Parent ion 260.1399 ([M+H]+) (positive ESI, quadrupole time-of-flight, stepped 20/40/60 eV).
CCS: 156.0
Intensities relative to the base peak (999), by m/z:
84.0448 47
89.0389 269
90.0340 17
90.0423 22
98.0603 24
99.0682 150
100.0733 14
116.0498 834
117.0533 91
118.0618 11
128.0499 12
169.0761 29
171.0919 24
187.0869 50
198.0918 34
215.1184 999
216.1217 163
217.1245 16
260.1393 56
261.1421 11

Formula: C14H17N3O2
Groups: amide, tertiary amine, nitrile, benzene ring, morpholine
Smiles: CC1OCCN(Cc2ccccc2C#N)C1C(N)=O
